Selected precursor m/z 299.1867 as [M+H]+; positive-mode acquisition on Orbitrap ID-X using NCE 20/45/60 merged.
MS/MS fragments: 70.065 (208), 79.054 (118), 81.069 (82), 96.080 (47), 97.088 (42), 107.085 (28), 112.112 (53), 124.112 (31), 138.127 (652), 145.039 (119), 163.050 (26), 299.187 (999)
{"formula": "C17H22N4O", "smiles": "CN1C2CCCC1CC(NC(=O)c1n[nH]c3ccccc13)C2"}
